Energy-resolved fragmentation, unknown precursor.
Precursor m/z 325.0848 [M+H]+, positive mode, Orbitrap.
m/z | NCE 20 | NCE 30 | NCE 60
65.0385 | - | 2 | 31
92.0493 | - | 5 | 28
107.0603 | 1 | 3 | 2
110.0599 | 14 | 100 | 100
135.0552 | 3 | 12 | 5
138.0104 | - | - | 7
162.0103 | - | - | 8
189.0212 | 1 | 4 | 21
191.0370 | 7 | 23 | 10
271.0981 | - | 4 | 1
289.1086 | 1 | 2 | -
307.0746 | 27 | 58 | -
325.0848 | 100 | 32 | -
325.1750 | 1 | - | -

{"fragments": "307.0746 C17H12ClN4+, 191.0370 C10H8ClN2+, 189.0212 C10H6ClN2+, 135.0552 C7H7N2O+, 92.0493 C6H6N+", "formula": "C17H13ClN4O", "smiles": "O=C(NCc1ccccn1)c1ccnc(-c2ccc(Cl)cc2)n1"}
